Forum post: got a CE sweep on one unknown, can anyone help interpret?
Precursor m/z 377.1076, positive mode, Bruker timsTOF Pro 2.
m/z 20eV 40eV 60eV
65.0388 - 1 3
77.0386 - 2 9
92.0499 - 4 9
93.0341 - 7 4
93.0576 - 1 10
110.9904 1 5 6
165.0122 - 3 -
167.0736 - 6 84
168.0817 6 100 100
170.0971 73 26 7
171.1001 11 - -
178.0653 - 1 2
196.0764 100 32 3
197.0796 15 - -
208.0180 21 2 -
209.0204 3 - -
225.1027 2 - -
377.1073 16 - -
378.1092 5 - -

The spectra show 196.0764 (C13H10NO+) as the strongest signal at low energy, with 168.0817 (C12H10N+) taking its place at high energy.
1. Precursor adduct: [M+H]+
2. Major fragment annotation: 208.0180 C8H6N3O2S+, 196.0764 C13H10NO+, 170.0971 C12H12N+, 168.0817 C12H10N+, 167.0736 C12H9N+
3. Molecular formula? C20H16N4O2S
4. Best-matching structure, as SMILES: O=C(NCc1noc(-c2cccs2)n1)N(c1ccccc1)c1ccccc1
